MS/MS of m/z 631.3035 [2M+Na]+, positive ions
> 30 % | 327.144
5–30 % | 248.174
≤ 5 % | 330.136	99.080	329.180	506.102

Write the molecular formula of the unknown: C12H24N4O3S. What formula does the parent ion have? C24H48N8NaO6S2+. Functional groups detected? amide, tertiary amine, sulfonamide, piperidine, piperazine. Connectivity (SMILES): C1C(C)N(C(=O)C2CCN(S(N)(=O)=O)CC2)CCN1C. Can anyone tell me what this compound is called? 4-(2,4-dimethylpiperazine-1-carbonyl)piperidine-1-sulfonamide. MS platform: Bruker timsTOF Pro 2. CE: 40 eV. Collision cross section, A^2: 245.9.
